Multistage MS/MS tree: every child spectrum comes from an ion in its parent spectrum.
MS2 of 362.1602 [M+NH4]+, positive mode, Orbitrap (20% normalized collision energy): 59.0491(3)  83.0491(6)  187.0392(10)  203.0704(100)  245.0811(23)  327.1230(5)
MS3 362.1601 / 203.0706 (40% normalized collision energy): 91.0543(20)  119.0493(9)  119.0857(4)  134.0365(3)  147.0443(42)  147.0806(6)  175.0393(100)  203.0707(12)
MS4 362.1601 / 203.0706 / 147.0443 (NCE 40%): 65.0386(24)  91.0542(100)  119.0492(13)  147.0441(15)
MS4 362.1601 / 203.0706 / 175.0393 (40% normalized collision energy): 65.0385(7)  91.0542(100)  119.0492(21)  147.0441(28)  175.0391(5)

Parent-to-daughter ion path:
C19H24NO6+, minus C7H13NO3 gives C12H11O3+, minus C3H4O gives C9H7O2+
C19H24NO6+, minus C7H13NO3 gives C12H11O3+, minus C2H4 gives C10H7O3+
formula	C19H20O6
np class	Shikimates and Phenylpropanoids / Coumarins / Pyranocoumarins
name	Qianhucoumarin A
smiles	O=C(OC1c2c(ccc3ccc(=O)oc23)OC(C)(C)C1O)C(C)=CC
